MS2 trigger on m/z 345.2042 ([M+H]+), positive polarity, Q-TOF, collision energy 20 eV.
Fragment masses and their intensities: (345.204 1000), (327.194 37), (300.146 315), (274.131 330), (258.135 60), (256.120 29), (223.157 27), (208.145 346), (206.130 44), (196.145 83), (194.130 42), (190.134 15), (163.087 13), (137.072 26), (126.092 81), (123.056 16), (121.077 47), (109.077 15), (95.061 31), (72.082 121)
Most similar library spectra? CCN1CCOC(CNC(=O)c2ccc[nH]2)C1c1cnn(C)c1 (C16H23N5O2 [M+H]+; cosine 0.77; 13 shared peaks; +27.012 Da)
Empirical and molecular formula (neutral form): C17H24N6O2
Tentative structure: CCN1CCOC(CNC(=O)c2ccnnc2C)C1c1cnn(C)c1
